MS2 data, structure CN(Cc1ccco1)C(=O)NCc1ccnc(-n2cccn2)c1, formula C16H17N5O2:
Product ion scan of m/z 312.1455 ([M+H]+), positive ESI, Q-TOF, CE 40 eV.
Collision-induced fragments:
s [above 30% of base peak]: 201.0774 [C10H9N4O+], 81.0338 [C5H5O+]. m [5-30%]: 159.0794, 117.0578, 133.0400 [C7H5N2O+], 173.0829 [C9H9N4+], 131.0699. w [below 5%]: 158.0716 [C9H8N3+], 174.0668 [C9H8N3O+], 130.0653.
Collision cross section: 173.0
